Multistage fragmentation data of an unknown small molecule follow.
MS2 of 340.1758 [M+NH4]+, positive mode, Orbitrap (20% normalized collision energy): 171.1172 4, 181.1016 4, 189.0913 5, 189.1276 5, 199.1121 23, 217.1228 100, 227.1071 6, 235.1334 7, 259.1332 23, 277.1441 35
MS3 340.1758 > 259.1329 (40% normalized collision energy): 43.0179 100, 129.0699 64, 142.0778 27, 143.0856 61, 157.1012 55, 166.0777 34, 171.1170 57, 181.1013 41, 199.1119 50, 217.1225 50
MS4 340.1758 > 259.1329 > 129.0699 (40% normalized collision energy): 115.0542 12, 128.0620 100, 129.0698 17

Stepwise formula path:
C17H26NO6+ -(CH7NO3)-> C16H19O3+ -(C6H10O3)-> C10H9+
Q: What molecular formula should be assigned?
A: C17H22O6
Q: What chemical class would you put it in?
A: Lipids and lipid-like molecules > Prenol lipids > Terpene lactones
Q: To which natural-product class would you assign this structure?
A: Terpenoids / Sesquiterpenoids / Guaiane sesquiterpenoids
Q: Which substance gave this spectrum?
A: Solstitialin A 13-acetate
Q: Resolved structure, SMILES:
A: C=C1CCC2C(OC(=O)C2(O)COC(C)=O)C2C(=C)C(O)CC12
